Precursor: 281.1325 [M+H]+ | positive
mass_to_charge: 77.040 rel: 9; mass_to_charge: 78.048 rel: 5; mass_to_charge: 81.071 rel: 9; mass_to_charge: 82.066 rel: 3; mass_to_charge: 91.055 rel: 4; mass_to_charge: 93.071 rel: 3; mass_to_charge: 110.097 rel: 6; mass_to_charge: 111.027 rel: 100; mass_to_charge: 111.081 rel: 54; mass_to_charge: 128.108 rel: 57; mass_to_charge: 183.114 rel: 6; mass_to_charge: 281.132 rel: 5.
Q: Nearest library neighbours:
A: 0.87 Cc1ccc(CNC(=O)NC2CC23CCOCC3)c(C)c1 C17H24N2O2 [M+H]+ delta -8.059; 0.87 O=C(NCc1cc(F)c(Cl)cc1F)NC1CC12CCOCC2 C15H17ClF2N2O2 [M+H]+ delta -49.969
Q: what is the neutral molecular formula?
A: C14H20N2O2S
Q: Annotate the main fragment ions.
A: 183.114 C9H15N2O2+; 128.108 C7H14NO+; 111.081 C7H11O+; 111.027 C6H7S+; 110.097 C7H12N+; 91.055 C7H7+; 81.071 C6H9+; 77.040 C6H5+
Q: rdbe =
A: 6
Q: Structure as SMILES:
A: Cc1csc(CNC(=O)NC2CC23CCOCC3)c1
Q: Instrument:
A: Bruker timsTOF Pro 2
Q: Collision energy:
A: stepped 20/40/60 eV
Q: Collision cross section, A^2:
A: 162.2
